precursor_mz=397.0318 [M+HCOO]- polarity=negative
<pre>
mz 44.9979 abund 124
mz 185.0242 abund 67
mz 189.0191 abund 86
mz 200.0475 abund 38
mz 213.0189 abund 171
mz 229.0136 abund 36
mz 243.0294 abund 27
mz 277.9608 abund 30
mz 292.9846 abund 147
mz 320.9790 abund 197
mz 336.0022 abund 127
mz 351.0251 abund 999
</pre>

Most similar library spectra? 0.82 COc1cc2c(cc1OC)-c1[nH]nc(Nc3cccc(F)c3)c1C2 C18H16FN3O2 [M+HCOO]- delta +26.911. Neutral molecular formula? C16H13ClO7. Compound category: Isocoumarins and derivatives. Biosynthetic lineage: Shikimates and Phenylpropanoids > Coumarins. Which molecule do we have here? (1R)-2-chloro-1,7-dihydroxy-3,9-dimethoxy-1-methylbenzo[c]chromene-4,6-dione. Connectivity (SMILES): COC1=C(Cl)C(C)(O)c2c(oc(=O)c3c(O)cc(OC)cc23)C1=O. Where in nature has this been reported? Rhizopycnis vagum. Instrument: Orbitrap ID-X. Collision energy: NCE 15/20/60 merged.
